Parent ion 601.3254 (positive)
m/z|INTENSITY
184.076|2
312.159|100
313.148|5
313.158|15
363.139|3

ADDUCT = [2M+Na]+
FORMULA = C17H23NO3
PRECURSOR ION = C34H46N2NaO6+
SMILES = O=C(Nc1ccc(OCC2CCCO2)cc1)C1CCCC1
INSTRUMENT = Bruker timsTOF Pro 2
COLLISION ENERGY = 40 eV
CCS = 240.4
